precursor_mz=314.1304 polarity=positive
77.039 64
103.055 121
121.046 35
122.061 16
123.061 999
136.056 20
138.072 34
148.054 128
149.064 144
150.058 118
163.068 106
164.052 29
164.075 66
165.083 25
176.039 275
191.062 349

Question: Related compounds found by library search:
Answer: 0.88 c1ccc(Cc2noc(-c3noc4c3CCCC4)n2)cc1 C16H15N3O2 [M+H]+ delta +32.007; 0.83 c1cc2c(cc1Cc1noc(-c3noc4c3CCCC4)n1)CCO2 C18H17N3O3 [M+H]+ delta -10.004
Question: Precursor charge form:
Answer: [M+H]+
Question: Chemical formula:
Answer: C17H16FN3O2
Question: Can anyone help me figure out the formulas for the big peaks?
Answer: 191.062 C10H8FN2O+; 176.039 C9H5FN2O+; 123.061 C8H8F+
Question: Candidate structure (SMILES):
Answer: Cc1cc(F)ccc1Cc1noc(-c2noc3c2CCCC3)n1
Question: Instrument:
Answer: Bruker timsTOF Pro 2
Question: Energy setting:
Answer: 40 eV
Question: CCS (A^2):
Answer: 174.1
